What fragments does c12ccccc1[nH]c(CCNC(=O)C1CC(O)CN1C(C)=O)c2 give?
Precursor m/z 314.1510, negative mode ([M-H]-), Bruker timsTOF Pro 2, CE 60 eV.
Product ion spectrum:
115.042 / 2; 129.058 / 25 <C9H7N->; 130.067 / 100 <C9H8N->; 142.066 / 6 <C10H8N->; 159.093 / 3 <C10H11N2->.
Collision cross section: 170.7
